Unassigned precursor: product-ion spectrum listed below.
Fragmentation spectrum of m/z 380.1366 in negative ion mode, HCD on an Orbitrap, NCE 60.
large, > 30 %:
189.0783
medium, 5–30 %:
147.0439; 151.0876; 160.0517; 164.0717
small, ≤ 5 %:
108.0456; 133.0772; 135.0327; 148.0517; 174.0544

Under [M-H]-, neutral M equals 380.1366 + 1.0073 = 381.1439 Da.
49 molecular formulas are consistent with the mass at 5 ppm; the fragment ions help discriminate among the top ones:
C19H19N5O4 +0.5 ppm, 100%
C16H20FN5O5 -2.5 ppm, 100%
C14H20ClN9O2 +2.7 ppm, 100%
C13H20N9O3P +3.2 ppm, 100%
C14H19F4N5O3 +3.9 ppm, 100%
Result: C19H19N5O4 (+0.5 ppm, RDBE 13). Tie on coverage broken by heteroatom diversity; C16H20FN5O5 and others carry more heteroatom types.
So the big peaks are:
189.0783 C9H9N4O-, loss of C10H9NO3
164.0717 C9H10NO2-, loss of C10H8N4O2
160.0517 C8H6N3O-, loss of C11H12N2O3
147.0439 C7H5N3O-, loss of C12H13N2O3
133.0772 C8H9N2-, loss of C11H9N3O4
Final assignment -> ethyl 4-({[9-oxo-1,5,6,9-tetrahydropyrazolo[1,5-a]pyrido[4,3-d]pyrimidin-7(8H)-yl]carbonyl}amino)benzoate, C19H19N5O4, CCOC(=O)c1ccc(NC(=O)N2CCc3nc4cc[nH]n4c(=O)c3C2)cc1
